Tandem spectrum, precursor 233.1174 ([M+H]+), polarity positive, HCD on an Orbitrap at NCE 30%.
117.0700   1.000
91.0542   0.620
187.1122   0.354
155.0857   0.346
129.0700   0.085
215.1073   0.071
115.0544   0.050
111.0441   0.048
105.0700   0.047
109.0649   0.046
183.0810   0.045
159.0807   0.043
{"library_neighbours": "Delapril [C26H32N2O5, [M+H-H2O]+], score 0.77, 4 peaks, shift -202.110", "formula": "C14H16O3", "fragments": "187.1122 C13H15O+; 117.0700 C9H9+; 91.0542 C7H7+", "neutral_losses": "CH2O2 (formic acid (or H2O + CO)) to 187.1122", "np_class": "Shikimates and Phenylpropanoids > Styrylpyrones", "name": "Dihydrokavain", "smiles": "COC1=CC(=O)OC(CCc2ccccc2)C1"}
